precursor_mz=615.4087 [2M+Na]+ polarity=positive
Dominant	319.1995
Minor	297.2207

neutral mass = 296.2100
formula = C16H28N2O3
fragments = 319.1995 C16H28N2NaO3+
instrument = Bruker timsTOF Pro 2
collision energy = 40 eV
ccs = 259.8
